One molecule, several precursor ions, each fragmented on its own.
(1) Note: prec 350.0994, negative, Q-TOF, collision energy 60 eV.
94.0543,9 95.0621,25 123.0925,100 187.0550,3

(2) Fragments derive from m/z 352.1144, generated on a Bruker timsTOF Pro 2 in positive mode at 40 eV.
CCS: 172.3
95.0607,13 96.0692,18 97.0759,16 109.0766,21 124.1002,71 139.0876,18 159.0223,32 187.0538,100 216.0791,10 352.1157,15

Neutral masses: 351.1067 from 350.0994 as [M-H]-; 351.1071 from 352.1144 as [M+H]+.
{"formula": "C13H19F2N3O4S", "fragments": "from the [M+H]+ precursor, 187.0538 C7H11N2O2S+; 159.0223 C5H7N2O2S+; 124.1002 C7H12N2+; 97.0759 C5H9N2+; 96.0692 C5H8N2+", "smiles": "CCn1nc(C)c(S(=O)(=O)N2CCC(C(=O)O)C(F)(F)C2)c1C"}
